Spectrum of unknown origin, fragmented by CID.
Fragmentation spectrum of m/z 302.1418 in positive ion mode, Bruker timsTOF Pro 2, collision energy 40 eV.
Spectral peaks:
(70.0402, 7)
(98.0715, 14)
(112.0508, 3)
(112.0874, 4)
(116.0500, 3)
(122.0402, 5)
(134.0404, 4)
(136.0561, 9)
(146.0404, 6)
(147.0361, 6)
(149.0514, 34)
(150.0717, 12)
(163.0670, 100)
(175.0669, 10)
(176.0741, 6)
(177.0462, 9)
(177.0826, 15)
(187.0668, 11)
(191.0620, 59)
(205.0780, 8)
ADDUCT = [M+H]+
FORMULA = C15H16FN5O
SMILES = CCn1cnnc1C1CN(c2cccc(F)c2C#N)CCO1
NAME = 2-[2-(4-ethyl-4H-1,2,4-triazol-3-yl)morpholin-4-yl]-6-fluorobenzonitrile
